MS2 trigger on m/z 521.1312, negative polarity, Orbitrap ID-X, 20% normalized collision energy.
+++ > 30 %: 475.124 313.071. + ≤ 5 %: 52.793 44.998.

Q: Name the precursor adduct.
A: [M+HCOO]-
Q: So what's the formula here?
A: C23H24O11
Q: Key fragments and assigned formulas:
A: 475.124 C23H23O11-, 313.071 C17H13O6-, 44.998 CHO2-
Q: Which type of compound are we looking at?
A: Phenylpropanoids and polyketides / Flavonoids
Q: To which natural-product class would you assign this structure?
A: Shikimates and Phenylpropanoids; Flavonoids; Flavones
Q: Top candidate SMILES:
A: COc1ccc(-c2cc(=O)c3c(O)c(OC)c(OC4OC(CO)C(O)C(O)C4O)cc3o2)cc1
Q: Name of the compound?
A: linaroside
Q: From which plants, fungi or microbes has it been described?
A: Linaria sessilis, Linaria kokanica and others
